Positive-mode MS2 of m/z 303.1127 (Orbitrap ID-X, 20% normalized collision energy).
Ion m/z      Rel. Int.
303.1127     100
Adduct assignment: [M+H]+. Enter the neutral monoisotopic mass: 302.1055. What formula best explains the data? C19H14N2O2. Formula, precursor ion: C19H15N2O2+. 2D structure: COc1nc2c(c(-c3ccco3)c1C#N)CCc1ccccc1-2. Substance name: 4-(2-furyl)-2-methoxy-5,6-dihydrobenzo[h]quinoline-3-carbonitrile.
